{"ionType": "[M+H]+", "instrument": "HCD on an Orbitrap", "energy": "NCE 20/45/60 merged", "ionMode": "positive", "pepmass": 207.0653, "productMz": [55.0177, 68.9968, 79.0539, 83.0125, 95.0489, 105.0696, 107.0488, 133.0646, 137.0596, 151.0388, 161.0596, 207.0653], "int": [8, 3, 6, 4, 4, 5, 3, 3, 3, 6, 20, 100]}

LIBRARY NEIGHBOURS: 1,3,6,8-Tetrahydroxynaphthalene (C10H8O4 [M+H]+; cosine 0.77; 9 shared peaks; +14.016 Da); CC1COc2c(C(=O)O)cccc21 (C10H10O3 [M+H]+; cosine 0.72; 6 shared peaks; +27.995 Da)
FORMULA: C11H10O4
CLASS: Phenylpropanoids and polyketides / Isocoumarins and derivatives
SMILES: Cc1cc(O)cc2c(=O)oc(CO)cc12
